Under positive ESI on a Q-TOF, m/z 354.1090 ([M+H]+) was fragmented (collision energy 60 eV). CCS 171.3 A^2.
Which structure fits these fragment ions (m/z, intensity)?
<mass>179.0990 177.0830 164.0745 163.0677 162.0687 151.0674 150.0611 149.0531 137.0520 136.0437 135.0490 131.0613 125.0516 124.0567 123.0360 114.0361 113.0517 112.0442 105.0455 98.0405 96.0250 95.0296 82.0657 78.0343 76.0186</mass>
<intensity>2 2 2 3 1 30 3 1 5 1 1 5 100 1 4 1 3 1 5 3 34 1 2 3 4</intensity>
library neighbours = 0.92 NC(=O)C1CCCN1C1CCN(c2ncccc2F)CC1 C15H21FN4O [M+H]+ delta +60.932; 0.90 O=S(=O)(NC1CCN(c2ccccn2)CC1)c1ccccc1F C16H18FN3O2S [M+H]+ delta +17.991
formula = C16H17F2N3O2S
fragments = 98.0405 C5H5FN+, 76.0186 C5H2N+
groups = sulfonamide; benzene ring; pyridine; piperidine; aryl fluoride
name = 4-fluoro-N-[1-(3-fluoropyridin-2-yl)piperidin-4-yl]benzene-1-sulfonamide
smiles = O=S(=O)(NC1CCN(c2ncccc2F)CC1)c1ccc(F)cc1
